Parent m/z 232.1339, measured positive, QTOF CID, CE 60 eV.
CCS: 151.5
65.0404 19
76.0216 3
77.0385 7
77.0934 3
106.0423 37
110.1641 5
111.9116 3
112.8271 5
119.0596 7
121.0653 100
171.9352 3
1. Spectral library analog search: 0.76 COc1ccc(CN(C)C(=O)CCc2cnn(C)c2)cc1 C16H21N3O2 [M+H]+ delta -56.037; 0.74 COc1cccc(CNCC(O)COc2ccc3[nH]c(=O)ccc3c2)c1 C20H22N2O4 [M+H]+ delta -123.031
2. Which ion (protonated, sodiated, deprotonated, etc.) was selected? [M+H-CH3OH]+
3. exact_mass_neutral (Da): 263.1521
4. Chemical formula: C15H21NO3
5. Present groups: amide; methoxy; benzene ring
6. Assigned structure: c1c(OC)ccc(C(=O)NC2CCC2COC)c1C
7. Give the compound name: 4-methoxy-N-[(1R,2S)-2-(methoxymethyl)cyclobutyl]-2-methylbenzamide
